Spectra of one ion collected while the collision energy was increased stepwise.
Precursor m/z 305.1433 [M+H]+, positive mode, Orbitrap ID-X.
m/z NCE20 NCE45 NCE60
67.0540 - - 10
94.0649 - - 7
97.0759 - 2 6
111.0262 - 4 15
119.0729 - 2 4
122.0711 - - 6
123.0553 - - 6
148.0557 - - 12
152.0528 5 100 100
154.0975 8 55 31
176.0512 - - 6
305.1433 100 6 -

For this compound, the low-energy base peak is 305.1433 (C15H21N4OS+) and the high-energy base peak is 152.0528 (C8H10NS+).
{"fragments": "154.0975 C7H12N3O+, 152.0528 C8H10NS+", "formula": "C15H20N4OS", "smiles": "COc1nc(C)cc(N(C)Cc2nc3c(s2)CCCC3)n1"}
